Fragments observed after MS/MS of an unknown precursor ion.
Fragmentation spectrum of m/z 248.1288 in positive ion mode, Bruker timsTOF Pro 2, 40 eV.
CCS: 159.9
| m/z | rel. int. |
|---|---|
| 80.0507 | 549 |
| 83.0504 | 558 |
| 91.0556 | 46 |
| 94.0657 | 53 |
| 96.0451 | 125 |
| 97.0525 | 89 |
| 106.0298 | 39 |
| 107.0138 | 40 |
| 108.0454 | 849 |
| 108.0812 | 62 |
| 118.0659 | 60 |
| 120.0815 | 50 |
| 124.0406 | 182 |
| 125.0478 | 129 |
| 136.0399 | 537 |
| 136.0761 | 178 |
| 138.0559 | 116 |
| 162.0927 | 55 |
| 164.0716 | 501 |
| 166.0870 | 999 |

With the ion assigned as [M+H]+, the free molecule has mass 248.1288 - 1.0073 = 247.1215.
Within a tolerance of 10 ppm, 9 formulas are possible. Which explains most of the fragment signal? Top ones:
C7H17N7OS 0.0 ppm, 89%
C14H17NO3 +2.8 ppm, 100%
C8H18N5O2P +6.9 ppm, 87%
C7H14FN7O2 +9.0 ppm, 88%
m/z 118.0659 is explained by C14H17NO3 as C8H8N+; no subformula of C7H17N7OS matches it.
Fragment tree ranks C14H17NO3 first (+2.8 ppm, RDBE 7).
Working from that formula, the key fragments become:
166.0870 C9H12NO2+, loss of C5H6O
136.0399 C7H6NO2+, loss of C7H12O
108.0454 C6H6NO+, loss of C8H12O2
83.0504 C5H7O+, loss of C9H11NO2
80.0507 C5H6N+, loss of C9H12O3
Structural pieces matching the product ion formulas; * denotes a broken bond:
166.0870 *Nc1ccc2c(c1)OCCCO2
83.0504 *C(=O)C1CC1C
This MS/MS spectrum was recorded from CC1CC1C(=O)Nc1ccc2c(c1)OCCCO2, which has the formula C14H17NO3.
